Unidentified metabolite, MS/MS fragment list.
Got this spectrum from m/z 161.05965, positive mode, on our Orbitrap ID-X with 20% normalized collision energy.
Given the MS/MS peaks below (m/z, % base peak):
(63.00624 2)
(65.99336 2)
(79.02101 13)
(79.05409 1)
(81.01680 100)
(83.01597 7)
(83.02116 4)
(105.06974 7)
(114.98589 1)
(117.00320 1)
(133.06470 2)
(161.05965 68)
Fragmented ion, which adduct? [M+H-H2O]+
From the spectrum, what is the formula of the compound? C10H10O3
SMILES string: c1c(C)cc2c(c1C(=O)O)OCC2
